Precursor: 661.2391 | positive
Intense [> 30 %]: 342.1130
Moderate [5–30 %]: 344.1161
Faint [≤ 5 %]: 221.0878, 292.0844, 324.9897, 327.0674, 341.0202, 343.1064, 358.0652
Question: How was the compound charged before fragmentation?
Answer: [2M+Na]+
Question: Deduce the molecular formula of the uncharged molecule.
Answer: C17H21NO3S
Question: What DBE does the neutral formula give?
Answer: 8
Question: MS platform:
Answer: Bruker timsTOF Pro 2
Question: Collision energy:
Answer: 20/40/60 eV combined
Question: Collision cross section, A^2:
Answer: 236.5
